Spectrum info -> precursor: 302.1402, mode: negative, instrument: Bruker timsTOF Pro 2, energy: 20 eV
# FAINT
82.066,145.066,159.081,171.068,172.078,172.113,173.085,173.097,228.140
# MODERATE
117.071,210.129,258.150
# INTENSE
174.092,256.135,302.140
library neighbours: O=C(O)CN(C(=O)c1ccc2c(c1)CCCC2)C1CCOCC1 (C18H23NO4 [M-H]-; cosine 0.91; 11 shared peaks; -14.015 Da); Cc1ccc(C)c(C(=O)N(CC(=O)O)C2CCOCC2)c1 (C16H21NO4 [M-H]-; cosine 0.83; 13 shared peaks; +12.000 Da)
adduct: [M-H]-
neutral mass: 303.1471
formula: C17H21NO4
fragments: 258.150 C16H20NO2-, 256.135 C16H18NO2-, 210.129 C15H16N-, 174.092 C11H12NO-, 117.071 C9H9-
neutral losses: CO2 (carbon dioxide) to 258.150, CH2O2 (formic acid (or H2O + CO)) to 256.135
rdbe: 8
smiles: O=C(O)CN(C(=O)c1ccc2c(c1)CCC2)C1CCOCC1
